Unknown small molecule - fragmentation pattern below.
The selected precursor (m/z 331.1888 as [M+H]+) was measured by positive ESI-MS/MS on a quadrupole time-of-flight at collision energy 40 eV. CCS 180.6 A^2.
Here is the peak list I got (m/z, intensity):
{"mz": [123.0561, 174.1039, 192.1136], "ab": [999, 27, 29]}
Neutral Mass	330.1804
Formula	C16H22N6O2
Name	N-{[(2R,5S)-5-(3-cyclopropyl-1H-1,2,4-triazol-5-yl)oxolan-2-yl]methyl}-1,3-dimethyl-1H-pyrazole-4-carboxamide
Smiles	Cc1nn(C)cc1C(=O)NCC1CCC(c2nc(C3CC3)n[nH]2)O1
